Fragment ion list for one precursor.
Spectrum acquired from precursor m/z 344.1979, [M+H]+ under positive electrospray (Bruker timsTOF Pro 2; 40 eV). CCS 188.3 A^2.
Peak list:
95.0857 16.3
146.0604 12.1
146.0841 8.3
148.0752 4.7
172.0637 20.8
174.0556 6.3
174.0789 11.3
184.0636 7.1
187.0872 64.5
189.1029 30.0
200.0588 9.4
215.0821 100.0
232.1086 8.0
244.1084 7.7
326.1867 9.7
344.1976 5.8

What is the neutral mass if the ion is [M+H]+? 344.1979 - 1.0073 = 343.1906 Da.
Accurate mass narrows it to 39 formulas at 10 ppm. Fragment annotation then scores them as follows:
C10H27FN7O3P +2.7 ppm, 81%
C19H25N3O3 +3.0 ppm, 99%
C9H23F2N9O3 +4.2 ppm, 81%
C15H29F3NO2P +5.3 ppm, 71%
Top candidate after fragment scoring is C19H25N3O3 at +3.0 ppm with RDBE 9.
Top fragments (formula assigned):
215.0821 C12H11N2O2+, loss of C7H15NO
189.1029 C11H13N2O+, loss of C8H13NO2
187.0872 C11H11N2O+, loss of C8H15NO2
172.0637 C10H8N2O+, loss of C9H18NO2
95.0857 C7H11+, loss of C12H15N3O3
Substructures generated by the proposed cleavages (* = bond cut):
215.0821 *C(=O)c1cc(C)n(-c2ccc(OC)cc2)n1
189.1029 *c1cc(C)n(-c2ccc(OC)cc2)n1
187.0872 *c1cc(C)n(-c2ccc(OC)cc2)n1
95.0857 *CC1(*)CCCC1C
Match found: C19H25N3O3 / C1(C)CCCC1(O)CNC(=O)c1cc(C)n(-c2ccc(OC)cc2)n1
